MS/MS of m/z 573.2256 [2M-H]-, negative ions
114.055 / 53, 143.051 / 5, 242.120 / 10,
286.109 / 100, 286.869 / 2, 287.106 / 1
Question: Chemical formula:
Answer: C16H17NO4
Question: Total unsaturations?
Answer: 9
Question: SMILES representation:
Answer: O=C(O)C1CCCN1C(=O)CCc1cc2ccccc2o1
Question: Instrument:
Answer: Bruker timsTOF Pro 2
Question: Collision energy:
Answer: 40 eV
Question: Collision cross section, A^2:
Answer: 232.4
